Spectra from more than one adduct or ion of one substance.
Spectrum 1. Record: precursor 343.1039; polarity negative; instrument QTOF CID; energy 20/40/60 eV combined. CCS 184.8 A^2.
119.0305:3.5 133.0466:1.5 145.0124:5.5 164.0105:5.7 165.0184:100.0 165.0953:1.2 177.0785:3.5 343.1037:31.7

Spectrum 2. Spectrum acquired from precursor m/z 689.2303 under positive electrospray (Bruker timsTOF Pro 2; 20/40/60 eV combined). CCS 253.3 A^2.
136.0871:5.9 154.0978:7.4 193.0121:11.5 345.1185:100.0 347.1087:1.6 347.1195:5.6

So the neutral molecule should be 344.1112 from 343.1039 as [M-H]-; 344.1115 from 689.2303 as [2M+H]+.
Formula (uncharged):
C17H17FN4OS
Main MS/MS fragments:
from the [M-H]- precursor, 177.0785 C8H9N4O-; 165.0184 C9H6FS-; 164.0105 C9H5FS-
Inferred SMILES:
Cc1c(C(=O)NC2CCc3nnc(C)n3C2)sc2cccc(F)c12
